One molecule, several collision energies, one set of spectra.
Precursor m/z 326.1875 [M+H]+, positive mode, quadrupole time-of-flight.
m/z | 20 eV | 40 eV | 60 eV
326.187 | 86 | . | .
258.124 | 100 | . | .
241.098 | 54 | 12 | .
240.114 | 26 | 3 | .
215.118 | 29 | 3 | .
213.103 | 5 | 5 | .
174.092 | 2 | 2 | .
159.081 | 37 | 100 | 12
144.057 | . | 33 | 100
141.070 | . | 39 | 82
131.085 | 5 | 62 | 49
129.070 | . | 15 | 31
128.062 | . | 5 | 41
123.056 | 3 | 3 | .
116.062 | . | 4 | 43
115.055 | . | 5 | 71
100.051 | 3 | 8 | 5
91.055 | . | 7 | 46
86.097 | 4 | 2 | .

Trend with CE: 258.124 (C14H16N3O2+) dominant early, 144.057 (C8H6N3+) dominant late.
FRAGMENTS: 258.124 C14H16N3O2+, 241.098 C14H13N2O2+, 240.114 C14H14N3O+, 215.118 C13H15N2O+, 144.057 C8H6N3+, 131.085 C10H11+, 129.070 C10H9+, 116.062 C9H8+
FORMULA: C19H23N3O2
SMILES: Cc1ccccc1C1CC1c1nc(CC(=O)NC2CCCC2)no1
